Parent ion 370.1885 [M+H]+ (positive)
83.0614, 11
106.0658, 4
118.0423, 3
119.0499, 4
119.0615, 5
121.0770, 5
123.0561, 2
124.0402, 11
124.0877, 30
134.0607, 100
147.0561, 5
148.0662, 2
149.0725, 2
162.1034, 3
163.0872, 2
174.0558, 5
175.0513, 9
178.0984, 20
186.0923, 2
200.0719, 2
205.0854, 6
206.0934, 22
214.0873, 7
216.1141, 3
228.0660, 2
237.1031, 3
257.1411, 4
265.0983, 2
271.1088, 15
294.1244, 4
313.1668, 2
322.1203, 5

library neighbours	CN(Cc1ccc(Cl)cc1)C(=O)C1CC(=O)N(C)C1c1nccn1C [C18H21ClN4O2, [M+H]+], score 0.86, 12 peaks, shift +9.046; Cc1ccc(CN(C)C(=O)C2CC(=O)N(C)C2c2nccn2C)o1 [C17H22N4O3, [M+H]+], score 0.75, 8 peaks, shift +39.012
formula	C19H23N5O3
fragments	271.1088 C15H15N2O3+; 206.0934 C10H12N3O2+; 178.0984 C9H12N3O+; 134.0607 C8H8NO+; 124.0877 C6H10N3+
smiles	C1(C(=O)N(C)Cc2cccc(C(N)=O)c2)CC(=O)N(C)C1c1nccn1C
instrument	Bruker timsTOF Pro 2
collision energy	40 eV
ccs	184.1
